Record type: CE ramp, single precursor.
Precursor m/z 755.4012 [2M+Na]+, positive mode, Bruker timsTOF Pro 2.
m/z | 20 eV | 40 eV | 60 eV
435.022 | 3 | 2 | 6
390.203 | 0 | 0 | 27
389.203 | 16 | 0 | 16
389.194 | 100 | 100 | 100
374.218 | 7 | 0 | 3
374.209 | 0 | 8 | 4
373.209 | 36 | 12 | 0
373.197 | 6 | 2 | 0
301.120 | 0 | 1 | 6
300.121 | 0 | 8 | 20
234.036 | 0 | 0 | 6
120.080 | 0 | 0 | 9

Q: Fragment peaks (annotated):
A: 389.194 C21H26N4NaO2+
Q: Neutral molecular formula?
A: C21H26N4O2
Q: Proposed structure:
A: CC(=O)Nc1c[nH]nc1C1CCCN(C(=O)C2(C)CCc3ccccc32)C1
